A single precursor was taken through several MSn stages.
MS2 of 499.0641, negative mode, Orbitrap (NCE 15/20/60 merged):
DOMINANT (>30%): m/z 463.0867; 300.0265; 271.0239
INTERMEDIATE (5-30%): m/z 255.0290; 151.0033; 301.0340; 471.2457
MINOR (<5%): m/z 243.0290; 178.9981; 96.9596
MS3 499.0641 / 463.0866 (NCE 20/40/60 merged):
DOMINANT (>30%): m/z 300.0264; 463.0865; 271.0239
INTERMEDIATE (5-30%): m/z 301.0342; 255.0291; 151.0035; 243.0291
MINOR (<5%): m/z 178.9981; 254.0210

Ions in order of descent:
C21H20ClO12-, minus ClH gives C21H19O12-
ADDUCT	[M+Cl]-
FORMULA	C21H20O12
NP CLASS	Shikimates and Phenylpropanoids; Flavonoids; Flavonols
SMILES	O=c1c(OC2OC(CO)C(O)C(O)C2O)c(-c2ccc(O)c(O)c2)oc2cc(O)cc(O)c12
REPORTED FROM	Hypericum perforatum, Malus pumila and others
